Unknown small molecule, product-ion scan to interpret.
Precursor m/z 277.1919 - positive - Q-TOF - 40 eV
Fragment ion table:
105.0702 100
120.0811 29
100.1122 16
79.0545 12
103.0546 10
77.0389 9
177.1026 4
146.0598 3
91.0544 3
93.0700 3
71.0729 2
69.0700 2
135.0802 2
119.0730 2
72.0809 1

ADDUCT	[M+H]+
DIAGNOSTIC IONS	91.0544 = benzyl/tropylium, 77.0389 = phenyl
FORMULA	C16H24N2O2
RDBE	6
SMILES	COCc1cccc(CNC(=O)N(C)C(C)C2CC2)c1
